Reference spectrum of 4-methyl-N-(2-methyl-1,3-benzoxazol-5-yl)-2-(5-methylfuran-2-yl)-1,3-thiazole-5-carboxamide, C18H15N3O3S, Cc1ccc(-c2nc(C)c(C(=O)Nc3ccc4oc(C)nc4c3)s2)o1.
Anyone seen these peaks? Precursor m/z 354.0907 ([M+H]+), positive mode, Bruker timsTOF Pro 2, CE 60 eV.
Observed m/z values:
strong (>30%): 125.0061 137.0300 138.0376
medium (5-30%): 70.9959 92.0502 94.0656 100.0221 104.0500 105.0583 106.0293 108.0450 112.0222 123.0143 126.0028 136.0223 150.0374 151.0443 152.0536 175.0508 180.0485
